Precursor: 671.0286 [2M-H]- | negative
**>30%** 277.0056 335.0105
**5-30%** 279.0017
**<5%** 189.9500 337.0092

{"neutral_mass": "336.0183", "formula": "C11H13ClN2O6S", "instrument": "Bruker timsTOF Pro 2", "collision_energy": "20/40/60 eV combined", "ccs": "227.1"}
